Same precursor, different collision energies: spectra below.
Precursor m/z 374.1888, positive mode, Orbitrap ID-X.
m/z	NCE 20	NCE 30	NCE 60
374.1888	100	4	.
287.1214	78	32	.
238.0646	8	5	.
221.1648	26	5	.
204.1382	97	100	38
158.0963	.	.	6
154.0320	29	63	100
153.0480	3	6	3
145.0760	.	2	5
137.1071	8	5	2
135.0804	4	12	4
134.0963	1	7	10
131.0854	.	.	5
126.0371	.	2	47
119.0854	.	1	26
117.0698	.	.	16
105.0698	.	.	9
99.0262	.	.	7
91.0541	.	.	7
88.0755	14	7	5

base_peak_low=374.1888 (C20H28N3O2S+); base_peak_high=154.0320 (C7H8NOS+)
1. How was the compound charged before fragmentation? [M+H]+
2. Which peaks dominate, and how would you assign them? 287.1214 C16H19N2OS+, 221.1648 C13H21N2O+, 204.1382 C13H18NO+, 154.0320 C7H8NOS+, 126.0371 C6H8NS+, 119.0854 C9H11+, 117.0698 C9H9+, 88.0755 C4H10NO+
3. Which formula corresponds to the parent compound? C20H27N3O2S
4. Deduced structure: CCc1csc(CC(=O)NC(CN2CCOCC2)c2ccc(C)cc2)n1
